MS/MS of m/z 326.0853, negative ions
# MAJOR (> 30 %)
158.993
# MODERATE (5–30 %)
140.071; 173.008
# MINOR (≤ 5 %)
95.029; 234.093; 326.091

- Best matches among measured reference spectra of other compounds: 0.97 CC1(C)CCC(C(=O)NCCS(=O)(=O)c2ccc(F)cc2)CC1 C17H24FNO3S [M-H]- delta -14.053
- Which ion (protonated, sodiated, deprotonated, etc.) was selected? [M-H]-
- Which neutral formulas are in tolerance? C12H23Cl2N3OS (-4.0 ppm), C15H18FNO4S (-4.5 ppm), C12H22ClNO5S (+5.7 ppm), C21H13NO3 (+9.3 ppm); 63 CHNOPSFCl formulas within 10 ppm
- Formula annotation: C15H18FNO4S
- MS2 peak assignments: 173.008 C7H6FO2S-; 158.993 C6H4FO2S-; 140.071 C7H10NO2-
- Anyone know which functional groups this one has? amide, sulfone, benzene ring, aryl fluoride
- Which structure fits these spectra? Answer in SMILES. O=C(NCCS(=O)(=O)c1ccc(F)cc1)C1CC12CCOC2
- Compound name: N-[2-(4-fluorobenzenesulfonyl)ethyl]-5-oxaspiro[2.4]heptane-1-carboxamide
- Instrument: Bruker timsTOF Pro 2
- CE: 20 eV
- Collision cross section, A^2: 171.7
